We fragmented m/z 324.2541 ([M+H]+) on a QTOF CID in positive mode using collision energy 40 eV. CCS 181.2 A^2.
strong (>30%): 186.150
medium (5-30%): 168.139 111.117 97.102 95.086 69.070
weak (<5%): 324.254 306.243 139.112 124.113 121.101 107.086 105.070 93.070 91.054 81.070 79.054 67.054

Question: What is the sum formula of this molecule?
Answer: C19H33NO3
Question: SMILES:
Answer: C(C(=O)N1CC2(CCOCC2)CCC1CO)C1CCCCC1C
Question: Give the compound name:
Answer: 1-[3-(hydroxymethyl)-9-oxa-2-azaspiro[5.5]undecan-2-yl]-2-(2-methylcyclohexyl)ethan-1-one
